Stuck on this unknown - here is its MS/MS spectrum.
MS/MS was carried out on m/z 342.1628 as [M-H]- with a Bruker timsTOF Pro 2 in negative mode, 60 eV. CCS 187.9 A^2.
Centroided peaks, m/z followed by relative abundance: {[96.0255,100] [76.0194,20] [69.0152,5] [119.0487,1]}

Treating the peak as [M-H]- leaves a neutral of 342.1628 + 1.0073 = 343.1701 Da.
Neutral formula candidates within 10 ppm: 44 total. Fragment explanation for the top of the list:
C19H22FN3O2 +1.4 ppm, 100%
C17H21F4N3 +8.5 ppm, 100%
C14H20F3N7 -9.2 ppm, 100%
Coverage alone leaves C19H22FN3O2 and C17H21F4N3 tied. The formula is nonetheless C19H22FN3O2 (+1.4 ppm, RDBE 10).
Interpreting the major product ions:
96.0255 C5H3FN-, loss of C14H18N2O2
76.0194 C5H2N-, loss of C14H19FN2O2
Suggested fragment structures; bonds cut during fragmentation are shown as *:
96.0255 *c1cncc(F)c1
76.0194 *c1cncc(*)c1
Compound: O=C(NC1CN(Cc2ccccc2)CCC1CO)c1cncc(F)c1; Formula: C19H22FN3O2
